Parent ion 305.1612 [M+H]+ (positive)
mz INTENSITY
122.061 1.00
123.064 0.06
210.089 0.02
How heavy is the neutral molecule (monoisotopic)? 304.1535. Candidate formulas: C15H20N4O3 (+1.3 ppm), C13H22F2N4S (+2.0 ppm), C9H21N8O2P (+4.7 ppm); 20 CHNOPSFCl formulas within 10 ppm. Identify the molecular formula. C15H20N4O3. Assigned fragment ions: 122.061 C7H8NO+. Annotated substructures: amide. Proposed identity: 1,3-dimethyl-N-{[5-(oxan-3-yl)-1,3,4-oxadiazol-2-yl]methyl}-1H-pyrrole-2-carboxamide. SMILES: O=C(NCc1nnc(C2CCCOC2)o1)c1c(C)ccn1C. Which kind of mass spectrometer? Bruker timsTOF Pro 2. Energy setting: 20 eV. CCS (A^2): 176.5.
